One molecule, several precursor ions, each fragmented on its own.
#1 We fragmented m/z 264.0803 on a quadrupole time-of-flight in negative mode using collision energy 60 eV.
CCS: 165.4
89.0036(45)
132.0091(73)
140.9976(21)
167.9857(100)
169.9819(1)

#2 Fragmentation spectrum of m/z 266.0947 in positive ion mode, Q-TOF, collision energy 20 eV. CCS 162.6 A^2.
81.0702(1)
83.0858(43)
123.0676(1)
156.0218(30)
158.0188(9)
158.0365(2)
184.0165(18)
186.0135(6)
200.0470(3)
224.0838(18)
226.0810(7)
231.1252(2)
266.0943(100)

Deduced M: 265.0876 from 264.0803 as [M-H]-; 265.0874 from 266.0947 as [M+H]+.
- Which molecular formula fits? C14H16ClNO2
- What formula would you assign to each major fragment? from the [M-H]- precursor, 167.9857 C7H3ClNO2-, 132.0091 C7H2NO2-, 89.0036 C6HO-
- Write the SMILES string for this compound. COc1ccc(NC(=O)CC2C=CCC2)cc1Cl
